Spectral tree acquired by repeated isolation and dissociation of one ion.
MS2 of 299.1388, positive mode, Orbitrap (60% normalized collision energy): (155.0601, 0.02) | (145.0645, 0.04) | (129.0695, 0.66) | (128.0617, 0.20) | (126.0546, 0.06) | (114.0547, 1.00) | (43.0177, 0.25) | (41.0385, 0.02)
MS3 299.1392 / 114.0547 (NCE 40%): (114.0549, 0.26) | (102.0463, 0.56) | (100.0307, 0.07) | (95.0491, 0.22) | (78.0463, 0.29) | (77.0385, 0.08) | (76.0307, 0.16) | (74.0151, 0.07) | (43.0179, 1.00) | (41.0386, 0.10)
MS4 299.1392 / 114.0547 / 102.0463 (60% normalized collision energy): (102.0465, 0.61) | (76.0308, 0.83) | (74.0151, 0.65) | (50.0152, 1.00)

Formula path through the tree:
C17H19N2O3+, minus C12H11NO gives C5H8NO2+
{"adduct": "[M+H]+", "formula": "C17H18N2O3", "smiles": "Cc1cc(COCC(=O)N2C3CCC2c2ccccc23)no1"}
